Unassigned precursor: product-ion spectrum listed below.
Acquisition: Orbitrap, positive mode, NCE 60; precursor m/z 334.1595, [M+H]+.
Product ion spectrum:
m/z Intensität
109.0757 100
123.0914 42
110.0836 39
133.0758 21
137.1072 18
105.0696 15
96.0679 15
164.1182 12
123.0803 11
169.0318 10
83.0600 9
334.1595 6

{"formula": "C17H23N3O2S", "smiles": "Cc1ccc(S(=O)(=O)N2CCC(c3cncn3C)CC2)cc1C"}
